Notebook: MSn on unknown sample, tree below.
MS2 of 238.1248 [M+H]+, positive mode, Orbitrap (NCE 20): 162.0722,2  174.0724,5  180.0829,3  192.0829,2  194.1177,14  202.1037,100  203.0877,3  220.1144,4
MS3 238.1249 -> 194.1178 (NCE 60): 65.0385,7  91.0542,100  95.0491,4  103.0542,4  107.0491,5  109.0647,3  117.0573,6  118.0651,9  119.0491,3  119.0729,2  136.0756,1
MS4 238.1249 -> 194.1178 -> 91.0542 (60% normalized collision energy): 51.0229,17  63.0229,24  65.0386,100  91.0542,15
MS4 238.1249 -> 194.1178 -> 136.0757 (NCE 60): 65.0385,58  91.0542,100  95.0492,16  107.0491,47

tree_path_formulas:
C11H17BNO4+ -(BHO2)-> C11H16NO2+ -(C4H9NO2)-> C7H7+
C11H17BNO4+ -(BHO2)-> C11H16NO2+ -(C3H6O)-> C8H10NO+
Q: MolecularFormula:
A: C11H16BNO4
Q: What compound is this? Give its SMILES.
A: OB1OC(CN)c2cccc(OCCCO)c21
Q: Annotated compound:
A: Epetraborole
